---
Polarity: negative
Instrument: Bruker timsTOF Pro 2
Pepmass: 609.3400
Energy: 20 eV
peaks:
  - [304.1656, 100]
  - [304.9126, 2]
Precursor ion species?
[2M-H]-
Which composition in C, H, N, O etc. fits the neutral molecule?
C16H23N3O3
Label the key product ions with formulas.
304.1656 C16H22N3O3-
